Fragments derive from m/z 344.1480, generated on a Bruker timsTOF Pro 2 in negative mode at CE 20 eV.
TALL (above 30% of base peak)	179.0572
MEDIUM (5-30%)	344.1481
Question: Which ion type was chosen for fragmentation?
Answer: [M-H]-
Question: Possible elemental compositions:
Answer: C15H19N7O3 (+1.0 ppm), C13H21F2N7S (+1.6 ppm), C14H23F4NO4 (-3.0 ppm), C12H23N7O3S (-8.8 ppm); 52 CHNOPSFCl formulas within 10 ppm
Question: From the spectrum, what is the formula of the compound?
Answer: C15H19N7O3
Question: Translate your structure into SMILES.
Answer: Cc1nn(C)cc1NC(=O)CCn1cnc2c1c(=O)n(C)c(=O)n2C
Question: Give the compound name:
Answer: N-(1,3-dimethyl-1H-pyrazol-4-yl)-3-(1,3-dimethyl-2,6-dioxo-2,3,6,7-tetrahydro-1H-purin-7-yl)propanamide
